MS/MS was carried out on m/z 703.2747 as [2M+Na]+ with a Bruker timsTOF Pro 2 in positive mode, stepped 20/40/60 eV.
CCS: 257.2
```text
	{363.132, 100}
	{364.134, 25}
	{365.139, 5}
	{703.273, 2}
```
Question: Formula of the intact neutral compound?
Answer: C19H20N2O4
Question: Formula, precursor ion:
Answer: C38H40N4NaO8+
Question: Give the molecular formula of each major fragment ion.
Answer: 363.132 C19H20N2NaO4+
